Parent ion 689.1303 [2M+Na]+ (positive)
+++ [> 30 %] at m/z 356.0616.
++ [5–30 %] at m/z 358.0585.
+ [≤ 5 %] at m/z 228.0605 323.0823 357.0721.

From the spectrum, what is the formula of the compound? C14H15N5OS2. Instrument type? Bruker timsTOF Pro 2. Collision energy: 60 eV. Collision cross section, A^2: 244.5.
